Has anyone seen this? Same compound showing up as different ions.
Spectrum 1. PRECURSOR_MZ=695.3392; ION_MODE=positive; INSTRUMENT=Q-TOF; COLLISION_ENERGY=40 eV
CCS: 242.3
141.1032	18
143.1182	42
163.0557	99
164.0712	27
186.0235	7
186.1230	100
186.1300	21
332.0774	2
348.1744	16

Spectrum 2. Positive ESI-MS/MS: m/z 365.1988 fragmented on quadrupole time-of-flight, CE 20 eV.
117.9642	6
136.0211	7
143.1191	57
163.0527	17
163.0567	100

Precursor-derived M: 347.1660 from 695.3392 as [2M+H]+; 347.1650 from 365.1988 as [M+NH4]+.
Formula	C18H22FN3O3
Fragments	from the [M+NH4]+ precursor, 163.0567 C10H8FO+; 143.1191 C7H15N2O+
Smiles	CCN1CCCN(C(=O)NC(C)c2cc3cccc(F)c3o2)CC1=O
